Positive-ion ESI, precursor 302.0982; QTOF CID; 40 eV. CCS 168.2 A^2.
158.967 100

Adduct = [M+H]+
Formula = C14H20ClNO2S
Precursor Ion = C14H21ClNO2S+
Smiles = CCCC1(O)CCN(C(=O)c2scc(C)c2Cl)CC1
